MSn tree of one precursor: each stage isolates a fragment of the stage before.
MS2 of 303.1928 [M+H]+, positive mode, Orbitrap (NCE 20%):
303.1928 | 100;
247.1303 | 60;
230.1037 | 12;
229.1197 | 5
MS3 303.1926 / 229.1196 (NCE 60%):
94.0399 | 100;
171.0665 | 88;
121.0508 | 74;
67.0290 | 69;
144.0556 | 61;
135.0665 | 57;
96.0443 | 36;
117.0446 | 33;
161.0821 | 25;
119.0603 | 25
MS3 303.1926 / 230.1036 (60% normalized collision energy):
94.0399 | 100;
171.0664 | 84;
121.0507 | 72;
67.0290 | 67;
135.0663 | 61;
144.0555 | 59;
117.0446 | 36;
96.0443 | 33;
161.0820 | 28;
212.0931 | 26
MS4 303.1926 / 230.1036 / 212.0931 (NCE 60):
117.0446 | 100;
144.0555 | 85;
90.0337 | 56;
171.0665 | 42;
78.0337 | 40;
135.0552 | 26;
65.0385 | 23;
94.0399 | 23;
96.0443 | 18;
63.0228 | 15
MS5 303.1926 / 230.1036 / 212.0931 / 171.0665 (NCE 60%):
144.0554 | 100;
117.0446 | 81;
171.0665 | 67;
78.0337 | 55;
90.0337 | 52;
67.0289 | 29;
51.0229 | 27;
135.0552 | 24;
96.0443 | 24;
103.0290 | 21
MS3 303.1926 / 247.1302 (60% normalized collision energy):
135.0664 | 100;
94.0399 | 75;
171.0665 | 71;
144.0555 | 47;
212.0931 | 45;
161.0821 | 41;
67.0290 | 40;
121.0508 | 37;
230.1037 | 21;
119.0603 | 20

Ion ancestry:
C15H23N6O+, minus C4H10O gives C11H13N6+
C15H23N6O+, minus C4H11N gives C11H12N5O+, minus H2O gives C11H10N5+, minus C2H3N gives C9H7N4+
C15H23N6O+, minus C4H8 gives C11H15N6O+
- Candidate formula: C15H22N6O
- Molecular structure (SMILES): Cc1nnc2c(N3CCC(C(=O)NC(C)(C)C)C3)nccn12
